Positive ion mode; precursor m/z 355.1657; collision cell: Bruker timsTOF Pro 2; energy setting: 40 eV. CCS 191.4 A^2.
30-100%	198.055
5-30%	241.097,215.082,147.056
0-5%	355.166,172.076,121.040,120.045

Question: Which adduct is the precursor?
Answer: [M+H]+
Question: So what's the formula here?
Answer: C20H22N2O4
Question: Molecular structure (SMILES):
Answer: O=C(NC1CC(O)C12CCOCC2)c1cnccc1Oc1ccccc1
